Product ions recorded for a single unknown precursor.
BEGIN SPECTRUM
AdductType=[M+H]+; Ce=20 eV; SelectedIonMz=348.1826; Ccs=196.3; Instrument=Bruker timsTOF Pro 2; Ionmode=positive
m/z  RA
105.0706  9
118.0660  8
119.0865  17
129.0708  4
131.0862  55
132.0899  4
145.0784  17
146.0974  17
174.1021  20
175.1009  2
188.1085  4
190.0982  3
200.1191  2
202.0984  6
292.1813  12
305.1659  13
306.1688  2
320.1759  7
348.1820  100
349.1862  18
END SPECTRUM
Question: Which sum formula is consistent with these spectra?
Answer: C20H21N5O
Question: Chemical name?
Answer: 2-[5-(4-methylphenyl)-2H-1,2,3,4-tetrazol-2-yl]-N-[2-(2-methylphenyl)cyclopropyl]acetamide
Question: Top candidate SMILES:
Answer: Cc1ccc(-c2nnn(CC(=O)NC3CC3c3ccccc3C)n2)cc1
